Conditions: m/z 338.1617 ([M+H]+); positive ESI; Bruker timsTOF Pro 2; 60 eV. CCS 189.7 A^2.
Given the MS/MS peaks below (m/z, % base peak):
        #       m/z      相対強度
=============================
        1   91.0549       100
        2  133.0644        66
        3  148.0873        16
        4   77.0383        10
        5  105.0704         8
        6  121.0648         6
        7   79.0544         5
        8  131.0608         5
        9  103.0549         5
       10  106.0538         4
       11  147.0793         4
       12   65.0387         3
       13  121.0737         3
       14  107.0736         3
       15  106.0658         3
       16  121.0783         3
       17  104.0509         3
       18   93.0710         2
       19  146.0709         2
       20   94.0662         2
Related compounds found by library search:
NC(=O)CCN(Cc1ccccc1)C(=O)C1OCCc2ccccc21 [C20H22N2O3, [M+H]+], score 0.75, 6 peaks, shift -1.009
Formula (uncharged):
C18H19N5O2
Annotated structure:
COc1ccccc1CCC(=O)Nc1ccc(C)c(-n2cnnn2)c1
Structure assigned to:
3-(2-methoxyphenyl)-N-[4-methyl-3-(1H-1,2,3,4-tetrazol-1-yl)phenyl]propanamide
